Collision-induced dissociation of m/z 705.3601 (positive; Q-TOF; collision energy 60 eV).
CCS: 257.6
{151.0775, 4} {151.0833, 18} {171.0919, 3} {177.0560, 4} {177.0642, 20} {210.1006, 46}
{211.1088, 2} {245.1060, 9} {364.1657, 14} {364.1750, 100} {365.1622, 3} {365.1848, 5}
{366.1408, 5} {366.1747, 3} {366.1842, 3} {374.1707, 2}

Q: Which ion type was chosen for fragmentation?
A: [2M+Na]+
Q: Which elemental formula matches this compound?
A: C18H23N5O2
Q: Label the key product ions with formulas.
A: 364.1750 C18H23N5NaO2+, 210.1006 C11H13N3Na+, 177.0642 C7H10N2NaO2+, 171.0919 C11H11N2+
Q: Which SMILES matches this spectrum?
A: CC(NC(=O)NC1C(=O)NCCC1C)c1ccccc1-n1cccn1
